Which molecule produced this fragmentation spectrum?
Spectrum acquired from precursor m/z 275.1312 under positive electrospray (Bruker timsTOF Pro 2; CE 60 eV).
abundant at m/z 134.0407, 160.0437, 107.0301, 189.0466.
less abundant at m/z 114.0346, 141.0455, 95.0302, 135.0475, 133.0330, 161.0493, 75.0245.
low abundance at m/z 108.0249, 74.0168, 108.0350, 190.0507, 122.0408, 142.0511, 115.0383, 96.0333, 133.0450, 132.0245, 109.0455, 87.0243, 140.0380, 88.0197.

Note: [M+H]+ assumed; M = 275.1312 - 1.0073 = 274.1239 Da.
Within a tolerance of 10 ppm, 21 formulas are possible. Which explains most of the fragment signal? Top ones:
C14H15FN4O +3.4 ppm, 91%
C7H12F2N10 +9.0 ppm, 77%
C11H21F3O2S +9.1 ppm, 33%
C9H18N6O2S +10.0 ppm, 56%
Checked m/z 189.0466 again - fits C10H6FN2O+ under C14H15FN4O, nothing fits under C7H12F2N10.
On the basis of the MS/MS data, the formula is C14H15FN4O (+3.4 ppm; 9 rings and double bonds).
With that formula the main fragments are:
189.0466 C10H6FN2O+, loss of C4H10N2
160.0437 C9H5FN2+, loss of C5H11N2O
95.0302 C6H4F+, loss of C8H12N4O
Formula C14H15FN4O - structure NC1CCN(C(=O)c2ccn(-c3cccc(F)c3)n2)C1.
Stereo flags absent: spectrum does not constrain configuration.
